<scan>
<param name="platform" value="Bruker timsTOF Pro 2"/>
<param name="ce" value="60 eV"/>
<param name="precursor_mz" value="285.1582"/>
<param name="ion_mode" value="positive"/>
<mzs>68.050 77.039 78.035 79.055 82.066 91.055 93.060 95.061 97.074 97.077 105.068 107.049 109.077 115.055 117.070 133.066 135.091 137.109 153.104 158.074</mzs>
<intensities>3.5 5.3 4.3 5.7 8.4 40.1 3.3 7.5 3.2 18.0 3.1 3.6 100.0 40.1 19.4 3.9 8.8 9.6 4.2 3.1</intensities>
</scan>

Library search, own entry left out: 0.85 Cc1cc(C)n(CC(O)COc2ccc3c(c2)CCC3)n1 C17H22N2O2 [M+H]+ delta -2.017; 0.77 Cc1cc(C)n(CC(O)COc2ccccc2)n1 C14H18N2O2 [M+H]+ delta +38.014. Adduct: [M+Na]+. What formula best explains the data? C15H22N2O2. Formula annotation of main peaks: 117.070 C9H9+; 115.055 C9H7+; 109.077 C6H9N2+; 97.077 C5H9N2+; 91.055 C7H7+. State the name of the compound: 3-cyclopentyl-1-[2-(3-methylphenoxy)ethyl]urea. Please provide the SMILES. O(CCNC(=O)NC1CCCC1)c1cccc(C)c1.
